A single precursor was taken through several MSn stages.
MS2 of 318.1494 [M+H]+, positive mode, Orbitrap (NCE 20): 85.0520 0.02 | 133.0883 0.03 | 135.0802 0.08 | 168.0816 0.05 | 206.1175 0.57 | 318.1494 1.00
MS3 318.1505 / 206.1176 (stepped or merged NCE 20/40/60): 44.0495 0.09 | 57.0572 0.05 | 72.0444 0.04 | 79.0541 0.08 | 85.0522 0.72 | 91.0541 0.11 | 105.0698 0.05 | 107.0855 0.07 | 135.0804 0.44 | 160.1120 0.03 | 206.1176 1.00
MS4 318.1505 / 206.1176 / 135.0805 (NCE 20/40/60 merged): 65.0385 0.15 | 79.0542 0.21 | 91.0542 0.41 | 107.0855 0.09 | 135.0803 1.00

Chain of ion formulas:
C18H21FNO3+, minus C6H5FO gives C12H16NO2+, minus C3H5NO gives C9H11O+
Q: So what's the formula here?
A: C18H20FNO3
Q: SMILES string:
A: Cc1cc(C)cc(OCC(=O)NCCOc2ccc(F)cc2)c1
